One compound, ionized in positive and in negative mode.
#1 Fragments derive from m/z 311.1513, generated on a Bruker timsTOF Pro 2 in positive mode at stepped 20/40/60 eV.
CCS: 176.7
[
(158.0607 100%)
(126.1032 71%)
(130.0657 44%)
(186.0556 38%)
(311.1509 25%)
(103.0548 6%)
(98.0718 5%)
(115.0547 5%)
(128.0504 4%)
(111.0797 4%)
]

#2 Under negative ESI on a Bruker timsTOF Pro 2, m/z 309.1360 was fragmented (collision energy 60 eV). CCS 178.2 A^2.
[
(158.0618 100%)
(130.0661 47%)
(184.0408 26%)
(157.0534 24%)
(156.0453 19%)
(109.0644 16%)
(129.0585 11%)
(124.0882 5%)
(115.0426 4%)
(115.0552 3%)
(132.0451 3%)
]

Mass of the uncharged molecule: 310.1440 from 311.1513 as [M+H]+; 310.1433 from 309.1360 as [M-H]-.
Anyone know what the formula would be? C17H18N4O2
Identify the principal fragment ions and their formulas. from the [M+H]+ precursor, 186.0556 C11H8NO2+; 158.0607 C10H8NO+; 130.0657 C9H8N+; 126.1032 C6H12N3+; 98.0718 C4H8N3+
Top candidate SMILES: CCc1cc(NC(=O)Cc2cc3ccccc3[nH]c2=O)n(C)n1
Assigned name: N-(3-ethyl-1-methyl-1H-pyrazol-5-yl)-2-(2-oxo-1,2-dihydroquinolin-3-yl)acetamide
